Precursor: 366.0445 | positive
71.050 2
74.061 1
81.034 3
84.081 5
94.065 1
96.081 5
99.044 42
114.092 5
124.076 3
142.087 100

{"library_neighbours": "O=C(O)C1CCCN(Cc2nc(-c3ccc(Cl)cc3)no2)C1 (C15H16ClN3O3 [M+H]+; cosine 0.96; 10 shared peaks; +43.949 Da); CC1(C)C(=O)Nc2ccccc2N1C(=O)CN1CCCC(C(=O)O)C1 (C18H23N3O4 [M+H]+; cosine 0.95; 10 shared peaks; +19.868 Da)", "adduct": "[M+H]+", "formula": "C15H16BrN3O3", "precursor_ion": "C15H17BrN3O3+", "fragments": "142.087 C7H12NO2+; 124.076 C7H10NO+; 114.092 C6H12NO+; 99.044 C5H7O2+; 96.081 C6H10N+; 84.081 C5H10N+", "name": "1-{[3-(3-bromophenyl)-1,2,4-oxadiazol-5-yl]methyl}piperidine-3-carboxylic acid", "smiles": "O=C(O)C1CCCN(Cc2nc(-c3cccc(Br)c3)no2)C1", "instrument": "Bruker timsTOF Pro 2", "collision_energy": "60 eV", "ccs": "181.1"}
